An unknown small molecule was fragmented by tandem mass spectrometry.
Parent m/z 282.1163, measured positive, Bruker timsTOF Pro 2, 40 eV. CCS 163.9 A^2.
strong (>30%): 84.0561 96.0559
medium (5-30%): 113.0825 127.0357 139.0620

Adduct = [M+H]+
Precursor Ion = C12H14F2N5O+
Fragments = 113.0825 C4H9N4+; 96.0559 C4H6N3+; 84.0561 C3H6N3+
Formula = C12H13F2N5O
Rdbe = 8
Groups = urea; benzene ring; aryl fluoride
Smiles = Cn1ncnc1CNC(=O)NCc1cc(F)cc(F)c1
Name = 1-[(3,5-difluorophenyl)methyl]-3-[(1-methyl-1H-1,2,4-triazol-5-yl)methyl]urea
